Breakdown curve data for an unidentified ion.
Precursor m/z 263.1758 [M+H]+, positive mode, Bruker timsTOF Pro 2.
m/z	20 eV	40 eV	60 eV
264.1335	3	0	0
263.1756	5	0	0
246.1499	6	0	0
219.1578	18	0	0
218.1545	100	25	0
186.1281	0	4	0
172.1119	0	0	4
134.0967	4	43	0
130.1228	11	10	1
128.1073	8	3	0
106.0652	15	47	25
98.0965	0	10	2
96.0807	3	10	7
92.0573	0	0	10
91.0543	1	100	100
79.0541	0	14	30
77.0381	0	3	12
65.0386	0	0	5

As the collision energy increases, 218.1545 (C14H20NO+) gives way to 91.0543 (C7H7+) as the dominant ion.
{"fragments": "218.1545 C14H20NO+, 134.0967 C9H12N+, 130.1228 C7H16NO+, 106.0652 C7H8N+, 91.0543 C7H7+, 79.0541 C6H7+, 77.0381 C6H5+", "formula": "C15H22N2O2", "smiles": "COCC1CCCN(C(=O)C(N)c2ccccc2)C1"}
